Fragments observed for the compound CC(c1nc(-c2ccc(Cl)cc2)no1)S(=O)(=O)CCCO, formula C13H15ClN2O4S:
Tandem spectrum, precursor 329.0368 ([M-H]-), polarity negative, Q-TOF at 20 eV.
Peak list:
big peaks: m/z 123.012 [C3H7O3S-], 329.037 [C13H14ClN2O4S-]
mid-size peaks: m/z 85.030, 93.002 [C2H5O2S-], 98.061, 194.996, 207.033 [C10H8ClN2O-], 237.044
